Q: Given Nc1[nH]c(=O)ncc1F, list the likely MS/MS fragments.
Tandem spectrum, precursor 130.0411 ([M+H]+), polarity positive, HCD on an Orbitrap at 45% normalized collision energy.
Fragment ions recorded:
minor [0-5%]: 67.0288 [C3H3N2+]
moderate [5-30%]: 58.0085,60.0241,85.0194 [C3H2FN2+],87.0350 [C3H4FN2+],112.0303 [C4H3FN3+]
major [30-100%]: 113.0143 [C4H2FN2O+],130.0408 [C4H5FN3O+]
